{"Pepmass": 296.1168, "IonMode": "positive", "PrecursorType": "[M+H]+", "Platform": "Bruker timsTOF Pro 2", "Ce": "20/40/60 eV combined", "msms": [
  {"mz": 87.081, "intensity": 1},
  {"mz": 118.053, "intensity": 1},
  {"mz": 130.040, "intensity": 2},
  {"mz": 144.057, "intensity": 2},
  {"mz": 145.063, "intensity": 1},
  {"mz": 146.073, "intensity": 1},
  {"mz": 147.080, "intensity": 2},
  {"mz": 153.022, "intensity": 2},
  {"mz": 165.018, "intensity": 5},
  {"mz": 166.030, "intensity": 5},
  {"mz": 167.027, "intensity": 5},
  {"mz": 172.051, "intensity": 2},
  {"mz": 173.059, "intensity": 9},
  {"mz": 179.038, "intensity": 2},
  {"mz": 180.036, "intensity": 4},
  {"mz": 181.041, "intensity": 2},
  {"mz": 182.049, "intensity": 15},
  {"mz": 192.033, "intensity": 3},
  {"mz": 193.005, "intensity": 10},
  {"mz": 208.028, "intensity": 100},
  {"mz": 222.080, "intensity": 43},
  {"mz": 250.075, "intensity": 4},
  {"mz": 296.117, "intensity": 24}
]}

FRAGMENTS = 250.075 C12H13ClN3O+; 222.080 C11H13ClN3+; 208.028 C9H7ClN3O+; 182.049 C8H9ClN3+
FORMULA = C14H18ClN3O2
GROUPS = amide, benzene ring, imidazole, aryl chloride
SMILES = CCOC(CC)C(=O)Nc1nc2cc(Cl)ccc2n1C
